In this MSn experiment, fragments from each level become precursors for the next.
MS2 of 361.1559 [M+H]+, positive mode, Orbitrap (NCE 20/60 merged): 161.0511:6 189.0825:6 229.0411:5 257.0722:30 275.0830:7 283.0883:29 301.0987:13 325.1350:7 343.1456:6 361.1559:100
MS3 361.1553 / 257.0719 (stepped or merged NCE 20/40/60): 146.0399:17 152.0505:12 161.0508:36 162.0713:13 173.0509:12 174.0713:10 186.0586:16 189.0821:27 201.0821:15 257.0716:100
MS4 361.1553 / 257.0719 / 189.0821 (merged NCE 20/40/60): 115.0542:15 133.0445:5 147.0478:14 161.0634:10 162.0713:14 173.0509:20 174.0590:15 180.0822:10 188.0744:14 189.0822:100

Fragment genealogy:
C19H22FN2O4+, minus C5H12O2 gives C14H10FN2O2+
- Formula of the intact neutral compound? C19H21FN2O4
- SMILES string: CC1CCc2c(N3CCC(O)CC3)c(F)cc3c(=O)c(C(=O)O)cn1c23
- Identity: nadifloxacin
